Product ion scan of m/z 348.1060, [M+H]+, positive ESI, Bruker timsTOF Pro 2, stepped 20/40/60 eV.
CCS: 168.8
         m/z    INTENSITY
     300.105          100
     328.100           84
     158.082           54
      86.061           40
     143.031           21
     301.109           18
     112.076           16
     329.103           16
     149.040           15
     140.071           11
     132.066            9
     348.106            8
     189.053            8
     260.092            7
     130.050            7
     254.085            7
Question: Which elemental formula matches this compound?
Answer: C15H16F3NO5
Question: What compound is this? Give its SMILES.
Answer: CC(Oc1ccccc1C(F)(F)F)C(=O)N1CCOC(C(=O)O)C1
Question: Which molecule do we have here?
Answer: 4-{2-[2-(trifluoromethyl)phenoxy]propanoyl}morpholine-2-carboxylic acid
